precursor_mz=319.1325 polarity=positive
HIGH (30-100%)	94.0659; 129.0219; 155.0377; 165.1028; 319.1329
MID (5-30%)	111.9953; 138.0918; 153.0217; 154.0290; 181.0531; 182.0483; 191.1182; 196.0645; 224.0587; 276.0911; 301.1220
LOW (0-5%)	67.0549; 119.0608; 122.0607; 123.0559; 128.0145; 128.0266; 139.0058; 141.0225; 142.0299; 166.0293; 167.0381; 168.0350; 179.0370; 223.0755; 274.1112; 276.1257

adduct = [M+H]+
formula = C16H19ClN4O
fragments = 276.0911 C14H15ClN3O+, 196.0645 C9H11ClN3+, 181.0531 C9H10ClN2+, 165.1028 C9H13N2O+, 155.0377 C7H8ClN2+, 153.0217 C7H6ClN2+, 129.0219 C5H6ClN2+, 94.0659 C6H8N+
smiles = N#CC1(C(=O)N2CCN(c3ccc(Cl)cn3)CC2)CCCC1
instrument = Bruker timsTOF Pro 2
collision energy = 40 eV
ccs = 168.8
